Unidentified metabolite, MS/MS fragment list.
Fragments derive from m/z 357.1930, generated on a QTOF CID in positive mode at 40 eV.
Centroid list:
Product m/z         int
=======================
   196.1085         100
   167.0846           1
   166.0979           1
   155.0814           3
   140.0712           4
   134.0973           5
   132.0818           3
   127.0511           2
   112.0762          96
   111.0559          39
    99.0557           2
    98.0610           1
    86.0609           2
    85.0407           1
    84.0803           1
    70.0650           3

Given [M+H]+, one obtains M = 357.1930 - 1.0073 = 356.1857 Da.
Exam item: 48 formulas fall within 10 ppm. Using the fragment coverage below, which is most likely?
C12H24N10OS +0.6 ppm, 99%
C16H25FN4O4 -0.7 ppm, 100%
C19H24N4O3 +2.5 ppm, 99%
Equal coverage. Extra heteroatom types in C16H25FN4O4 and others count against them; C19H24N4O3 stands (+2.5 ppm, RDBE 10).
Top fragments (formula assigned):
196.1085 C9H14N3O2+, loss of C10H11NO
140.0712 C7H10NO2+, loss of C12H15N3O
134.0973 C9H12N+, loss of C10H13N3O3
112.0762 C6H10NO+, loss of C13H15N3O2
111.0559 C5H7N2O+, loss of C14H18N2O2
70.0650 C4H8N+, loss of C15H17N3O3
Output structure Cc1nnc(C2CN(CC(=O)N3CCc4ccccc4C3)CC(C)O2)o1, formula C19H24N4O3.
